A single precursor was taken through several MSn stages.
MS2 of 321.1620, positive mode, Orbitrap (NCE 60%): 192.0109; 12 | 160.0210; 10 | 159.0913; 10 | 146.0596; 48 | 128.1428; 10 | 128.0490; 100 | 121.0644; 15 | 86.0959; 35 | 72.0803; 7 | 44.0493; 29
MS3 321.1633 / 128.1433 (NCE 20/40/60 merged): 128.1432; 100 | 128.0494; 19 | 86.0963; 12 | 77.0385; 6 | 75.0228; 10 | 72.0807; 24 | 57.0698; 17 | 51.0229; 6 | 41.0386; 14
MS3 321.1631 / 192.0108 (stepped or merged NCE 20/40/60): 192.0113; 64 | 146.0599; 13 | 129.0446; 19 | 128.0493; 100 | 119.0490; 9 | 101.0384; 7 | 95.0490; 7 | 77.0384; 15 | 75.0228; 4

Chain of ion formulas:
C17H25N2O2S+, minus C9H7NO2S gives C8H18N+
C17H25N2O2S+, minus C8H19N gives C9H6NO2S+
Ion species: [M+H]+
Which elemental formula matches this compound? C17H24N2O2S
Identify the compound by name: N,N-dibutyl-8-quinolinesulfonamide
SMILES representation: CCCCN(CCCC)S(=O)(=O)c1cccc2cccnc12
